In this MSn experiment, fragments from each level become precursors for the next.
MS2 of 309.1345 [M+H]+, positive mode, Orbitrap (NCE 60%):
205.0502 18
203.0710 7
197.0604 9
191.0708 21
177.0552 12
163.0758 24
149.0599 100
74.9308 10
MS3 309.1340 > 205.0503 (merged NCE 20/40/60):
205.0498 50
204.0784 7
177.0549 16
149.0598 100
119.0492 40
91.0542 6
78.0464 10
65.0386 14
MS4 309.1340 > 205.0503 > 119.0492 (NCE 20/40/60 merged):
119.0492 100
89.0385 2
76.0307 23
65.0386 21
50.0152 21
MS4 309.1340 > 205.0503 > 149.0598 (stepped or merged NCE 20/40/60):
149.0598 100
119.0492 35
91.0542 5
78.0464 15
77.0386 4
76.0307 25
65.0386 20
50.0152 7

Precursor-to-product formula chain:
C16H21O6+ -(C5H12O2)-> C11H9O4+ -(C2O2)-> C9H9O2+
Q: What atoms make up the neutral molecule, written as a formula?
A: C16H20O6
Q: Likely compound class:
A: Phenylpropanoids and polyketides / Isocoumarins and derivatives
Q: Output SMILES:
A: OC(Cc1cc2cc(OC)cc(OC)c2c(=O)o1)CC(C)O
